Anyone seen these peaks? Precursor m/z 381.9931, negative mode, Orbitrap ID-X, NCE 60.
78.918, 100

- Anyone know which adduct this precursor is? [M+HCOO]-
- Determine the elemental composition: C14H12BrNO4
- What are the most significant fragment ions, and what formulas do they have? 78.918 Br-
- Identify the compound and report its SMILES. O=C(CCc1ccco1)Nc1cc(Br)cc(C(=O)O)c1
